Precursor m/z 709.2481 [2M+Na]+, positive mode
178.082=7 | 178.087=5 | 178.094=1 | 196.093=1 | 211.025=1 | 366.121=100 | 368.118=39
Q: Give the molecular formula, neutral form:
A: C15H22ClN3O4
Q: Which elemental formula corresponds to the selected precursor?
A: C30H44Cl2N6NaO8+
Q: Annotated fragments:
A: 178.087 C10H12NO2+
Q: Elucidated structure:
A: Cc1nn(CC(=O)N(CCC(=O)O)CC2CCCO2)c(C)c1Cl
Q: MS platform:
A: Bruker timsTOF Pro 2
Q: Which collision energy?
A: 40 eV
Q: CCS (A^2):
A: 251.3
